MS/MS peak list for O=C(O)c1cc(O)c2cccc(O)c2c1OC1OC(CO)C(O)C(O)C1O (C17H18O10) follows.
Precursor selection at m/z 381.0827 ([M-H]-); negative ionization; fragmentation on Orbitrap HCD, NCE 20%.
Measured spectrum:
173.0241:4%; 175.0398:3%; 187.0397:2%; 217.0136:4%; 217.0498:7%; 218.0212:100%; 219.0290:7%; 229.0497:5%; 247.0600:5%; 261.0390:4%; 291.0493:3%; 381.0802:21%
